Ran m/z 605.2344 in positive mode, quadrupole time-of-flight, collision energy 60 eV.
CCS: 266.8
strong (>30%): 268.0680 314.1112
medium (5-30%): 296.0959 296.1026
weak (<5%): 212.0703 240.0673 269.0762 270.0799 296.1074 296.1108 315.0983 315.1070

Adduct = [2M+Na]+
Neutral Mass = 291.1219
Formula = C14H17N3O4
Fragments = 314.1112 C14H17N3NaO4+
Groups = ester; amide; furan; pyrazole
Smiles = CCOC(=O)c1cc(NC(=O)c2oc(CC)cc2C)[nH]n1
